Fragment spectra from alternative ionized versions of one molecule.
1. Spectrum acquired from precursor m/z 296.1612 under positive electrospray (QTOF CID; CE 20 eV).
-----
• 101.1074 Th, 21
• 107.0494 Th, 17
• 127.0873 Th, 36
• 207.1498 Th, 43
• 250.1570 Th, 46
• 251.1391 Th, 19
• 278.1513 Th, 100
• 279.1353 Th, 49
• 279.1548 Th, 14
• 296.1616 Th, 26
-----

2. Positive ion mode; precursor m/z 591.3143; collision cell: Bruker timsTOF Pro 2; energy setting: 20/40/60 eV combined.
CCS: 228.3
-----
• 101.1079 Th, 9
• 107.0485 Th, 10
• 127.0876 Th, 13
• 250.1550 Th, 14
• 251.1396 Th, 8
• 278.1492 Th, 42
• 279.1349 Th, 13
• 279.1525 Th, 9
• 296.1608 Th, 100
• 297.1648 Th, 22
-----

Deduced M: 295.1539 from 296.1612 as [M+H]+, 295.1535 from 591.3143 as [2M+H]+.
Identify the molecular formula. C14H21N3O4
Annotate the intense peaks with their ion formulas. from the [2M+H]+ precursor, 296.1608 C14H22N3O4+; 278.1492 C14H20N3O3+; 250.1550 C13H20N3O2+; 127.0876 C6H11N2O+; 107.0485 C7H7O+
What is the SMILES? NC(=O)N1CCCN(C(=O)C2(C(=O)O)CC=CCC2)CC1
Best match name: 1-(4-carbamoyl-1,4-diazepane-1-carbonyl)cyclohex-3-ene-1-carboxylic acid
